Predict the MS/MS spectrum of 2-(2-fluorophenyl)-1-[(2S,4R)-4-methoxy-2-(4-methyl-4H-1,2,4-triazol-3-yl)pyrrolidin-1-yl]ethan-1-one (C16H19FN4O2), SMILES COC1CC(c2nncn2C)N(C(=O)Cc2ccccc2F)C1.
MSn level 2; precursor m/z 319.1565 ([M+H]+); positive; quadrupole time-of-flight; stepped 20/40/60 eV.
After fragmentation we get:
[68.0504, 10] C4H6N+,[84.0563, 42] C3H6N3+,[100.0764, 67] C5H10NO+,[109.0456, 23] C7H6F+,[183.1250, 22],[236.1089, 13] C13H15FNO2+,[319.1565, 100] C16H20FN4O2+
Collision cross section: 169.8
